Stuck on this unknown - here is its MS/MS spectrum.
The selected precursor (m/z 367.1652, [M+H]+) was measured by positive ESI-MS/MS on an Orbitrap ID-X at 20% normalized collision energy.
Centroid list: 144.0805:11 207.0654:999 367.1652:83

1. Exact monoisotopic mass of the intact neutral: 366.1580
2. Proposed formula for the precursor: C21H23N2O4+
3. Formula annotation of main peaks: 207.0654 C11H11O4+
4. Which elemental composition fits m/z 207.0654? C11H11O4+
5. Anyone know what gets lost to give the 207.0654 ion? C10H12N2
6. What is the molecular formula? C21H22N2O4
7. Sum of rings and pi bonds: 12
8. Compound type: Organoheterocyclic compounds / Indoles and derivatives
9. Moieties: amide; methoxy; benzene ring; indole
10. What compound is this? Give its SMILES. COc1cc2c(cc1C(=O)NCCc1c[nH]c3ccccc13)OCCCO2
